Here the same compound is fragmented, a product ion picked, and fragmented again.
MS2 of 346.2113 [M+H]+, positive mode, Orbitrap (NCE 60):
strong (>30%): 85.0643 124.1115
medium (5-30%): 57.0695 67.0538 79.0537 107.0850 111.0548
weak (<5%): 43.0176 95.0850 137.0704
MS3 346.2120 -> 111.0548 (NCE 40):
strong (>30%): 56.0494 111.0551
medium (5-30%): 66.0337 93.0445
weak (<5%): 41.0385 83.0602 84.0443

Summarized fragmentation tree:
C19H28N3O3+ -(C14H21NO2)-> C5H7N2O+
Formula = C19H27N3O3
Smiles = Cc1cnc(OCC23CCCC2CN(C(=O)C2CCCCO2)C3)nc1
Name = 5-methyl-2-{[2-(oxane-2-carbonyl)-octahydrocyclopenta[c]pyrrol-3a-yl]methoxy}pyrimidine
